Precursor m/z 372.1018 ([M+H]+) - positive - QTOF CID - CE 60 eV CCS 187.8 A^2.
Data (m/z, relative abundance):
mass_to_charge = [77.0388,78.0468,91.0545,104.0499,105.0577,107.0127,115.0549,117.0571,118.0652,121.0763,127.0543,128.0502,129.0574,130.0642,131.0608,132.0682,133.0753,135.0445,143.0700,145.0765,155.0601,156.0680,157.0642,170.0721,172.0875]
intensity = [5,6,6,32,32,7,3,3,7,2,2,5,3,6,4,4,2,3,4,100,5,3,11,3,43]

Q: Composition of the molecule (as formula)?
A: C18H17N3O4S
Q: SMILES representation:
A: Cc1ccc(-n2cccn2)cc1NS(=O)(=O)c1ccc2c(c1)OCCO2
